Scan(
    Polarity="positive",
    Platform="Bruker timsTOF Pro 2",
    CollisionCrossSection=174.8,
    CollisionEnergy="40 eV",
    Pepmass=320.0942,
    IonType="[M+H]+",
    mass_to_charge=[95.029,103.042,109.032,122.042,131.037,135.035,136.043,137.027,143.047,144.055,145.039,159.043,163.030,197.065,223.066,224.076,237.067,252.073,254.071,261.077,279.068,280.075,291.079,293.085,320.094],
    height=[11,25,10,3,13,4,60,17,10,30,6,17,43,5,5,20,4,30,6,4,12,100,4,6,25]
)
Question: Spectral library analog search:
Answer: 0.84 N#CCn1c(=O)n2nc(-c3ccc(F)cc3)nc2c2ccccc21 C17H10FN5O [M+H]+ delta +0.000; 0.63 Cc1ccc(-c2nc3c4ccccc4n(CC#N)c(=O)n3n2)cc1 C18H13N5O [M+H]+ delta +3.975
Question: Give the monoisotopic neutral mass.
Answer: 319.0869
Question: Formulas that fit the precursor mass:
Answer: C17H10FN5O (0.0 ppm), C8H19ClFN5O3S (-3.7 ppm), C13H19Cl2N3O2 (+4.7 ppm), C18H19Cl2N (-7.9 ppm), C11H14F5NO4 (+8.2 ppm); 57 CHNOPSFCl formulas within 10 ppm
Question: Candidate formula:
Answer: C17H10FN5O
Question: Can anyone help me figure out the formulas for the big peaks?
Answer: 293.085 C16H10FN4O+; 280.075 C15H9FN4O+; 279.068 C15H8FN4O+; 261.077 C15H9N4O+; 95.029 C6H4F+
Question: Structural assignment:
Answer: N#CCn1c(=O)n2nc(-c3cccc(F)c3)nc2c2ccccc21
